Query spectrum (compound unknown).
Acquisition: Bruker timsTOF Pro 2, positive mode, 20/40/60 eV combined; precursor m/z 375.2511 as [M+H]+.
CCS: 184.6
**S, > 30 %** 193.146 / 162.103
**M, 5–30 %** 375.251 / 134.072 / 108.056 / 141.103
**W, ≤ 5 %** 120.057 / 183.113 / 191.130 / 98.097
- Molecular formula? C19H30N6O2
- SMILES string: C1CCN(C(C)=O)CC1CNC(=O)N(C)C1CCCN(c2cccnn2)C1
